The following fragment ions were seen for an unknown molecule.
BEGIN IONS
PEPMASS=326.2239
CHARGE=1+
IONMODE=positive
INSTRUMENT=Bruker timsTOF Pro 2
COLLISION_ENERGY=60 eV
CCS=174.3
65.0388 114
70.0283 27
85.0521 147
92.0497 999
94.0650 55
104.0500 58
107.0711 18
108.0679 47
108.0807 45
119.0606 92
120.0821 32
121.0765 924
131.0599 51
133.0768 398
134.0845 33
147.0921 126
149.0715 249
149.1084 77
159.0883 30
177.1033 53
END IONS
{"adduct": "[M+H]+", "neutral_mass": "325.2154", "precursor_ion": "C20H28N3O+", "fragments": "149.1084 C9H13N2+, 149.0715 C8H9N2O+, 147.0921 C9H11N2+, 133.0768 C8H9N2+, 121.0765 C7H9N2+, 119.0606 C7H7N2+, 92.0497 C6H6N+, 85.0521 C4H7NO+", "formula": "C20H27N3O", "rdbe": "9", "groups": "secondary amine, aniline nitrogen, benzene ring, pyridine, morpholine", "smiles": "Cc1ccccc1CC(C)NCc1cccnc1N1CCOCC1", "name": "[1-(2-methylphenyl)propan-2-yl]({[2-(morpholin-4-yl)pyridin-3-yl]methyl})amine"}
